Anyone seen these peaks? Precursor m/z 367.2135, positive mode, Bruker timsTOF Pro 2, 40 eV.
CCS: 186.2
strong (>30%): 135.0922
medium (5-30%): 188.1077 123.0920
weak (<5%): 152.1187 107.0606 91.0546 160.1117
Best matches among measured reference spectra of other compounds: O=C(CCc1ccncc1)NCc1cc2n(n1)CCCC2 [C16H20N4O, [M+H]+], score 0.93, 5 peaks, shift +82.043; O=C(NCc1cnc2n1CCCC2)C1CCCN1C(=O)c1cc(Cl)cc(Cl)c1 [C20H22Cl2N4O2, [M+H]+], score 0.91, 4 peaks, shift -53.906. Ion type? [M+H]+. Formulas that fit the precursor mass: C21H26N4O2 (+1.8 ppm), C11H24F2N10O2 (+2.9 ppm), C17H32ClFN2O3 (-6.3 ppm); 42 CHNOPSFCl formulas within 10 ppm. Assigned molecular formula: C21H26N4O2. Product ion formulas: 188.1077 C12H14NO+, 135.0922 C8H11N2+, 123.0920 C7H11N2+. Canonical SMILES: O=C(NCc1cnc2n1CCCC2)C(c1ccccc1)N1CCCCC1=O.
